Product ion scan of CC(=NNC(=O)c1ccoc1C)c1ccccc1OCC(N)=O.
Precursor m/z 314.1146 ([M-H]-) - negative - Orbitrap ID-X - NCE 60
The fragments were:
41.9980:999
74.0241:585
81.0340:297
92.0498:128
93.0339:270
117.0450:127
123.0319:201
124.0397:557
131.0607:518
134.0604:104
139.0503:165
143.0607:134
